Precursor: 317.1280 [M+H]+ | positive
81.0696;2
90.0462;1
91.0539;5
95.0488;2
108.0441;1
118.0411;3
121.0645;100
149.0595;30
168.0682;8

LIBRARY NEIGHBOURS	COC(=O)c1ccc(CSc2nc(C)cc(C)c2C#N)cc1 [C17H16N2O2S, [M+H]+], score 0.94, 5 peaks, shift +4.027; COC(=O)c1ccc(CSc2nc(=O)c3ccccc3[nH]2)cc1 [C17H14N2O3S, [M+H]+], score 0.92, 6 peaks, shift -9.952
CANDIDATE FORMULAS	C12H17F5N2O2 (-0.9 ppm), C20H16N2O2 (-1.4 ppm), C13H13FN8O (+3.4 ppm); 27 CHNOPSFCl formulas within 5 ppm
FORMULA	C20H16N2O2
FRAGMENTS	168.0682 C11H8N2+; 149.0595 C9H9O2+; 121.0645 C8H9O+; 118.0411 C8H6O+; 91.0539 C7H7+
GROUPS	ester; benzene ring; imidazole
SMILES	CC(=O)Oc1ccc(Cn2cnc3cc4ccccc4cc32)cc1
INSTRUMENT	Orbitrap ID-X
COLLISION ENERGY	NCE 60
